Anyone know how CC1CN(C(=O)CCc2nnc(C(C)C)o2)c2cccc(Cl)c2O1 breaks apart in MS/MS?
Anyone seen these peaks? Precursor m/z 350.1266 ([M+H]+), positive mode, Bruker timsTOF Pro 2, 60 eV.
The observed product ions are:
peak 82.0294 I=25 <C4H4NO+> / peak 97.0405 I=47 <C4H5N2O+> / peak 97.0766 I=42 <C5H9N2+> / peak 100.0396 I=58 <C4H6NO2+> / peak 113.0718 I=100 <C5H9N2O+> / peak 125.0352 I=44 <C5H5N2O2+> / peak 154.0061 I=47 <C7H5ClNO+> / peak 167.0829 I=30
Collision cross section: 186.8
